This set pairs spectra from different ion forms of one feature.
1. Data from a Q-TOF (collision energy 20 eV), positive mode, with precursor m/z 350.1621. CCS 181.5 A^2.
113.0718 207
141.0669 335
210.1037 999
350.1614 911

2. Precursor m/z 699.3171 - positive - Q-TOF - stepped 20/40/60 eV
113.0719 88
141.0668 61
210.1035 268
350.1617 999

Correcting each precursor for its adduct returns 349.1548 from 350.1621 as [M+H]+, 349.1549 from 699.3171 as [2M+H]+.
1. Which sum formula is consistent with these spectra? C19H19N5O2
2. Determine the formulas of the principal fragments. from the [M+H]+ precursor, 210.1037 C13H12N3+, 141.0669 C6H9N2O2+, 113.0718 C5H9N2O+
3. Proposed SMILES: O=C(CN1CCCNC1=O)Nc1cccc(-c2nc3ccccc3[nH]2)c1
